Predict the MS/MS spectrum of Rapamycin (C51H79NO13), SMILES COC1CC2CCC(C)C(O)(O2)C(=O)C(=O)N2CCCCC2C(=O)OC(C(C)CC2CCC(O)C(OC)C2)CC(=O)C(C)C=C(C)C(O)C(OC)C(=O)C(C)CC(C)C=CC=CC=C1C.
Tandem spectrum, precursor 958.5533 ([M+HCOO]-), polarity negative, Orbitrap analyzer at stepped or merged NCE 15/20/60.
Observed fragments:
Product m/z | norm. int. %
590.3297 | 7
321.2071 | 26
269.1544 | 10
261.1862 | 26
225.1496 | 8
168.0661 | 29
167.0583 | 100
128.0713 | 12
121.0654 | 11
101.0604 | 27
97.0655 | 12
69.0341 | 38
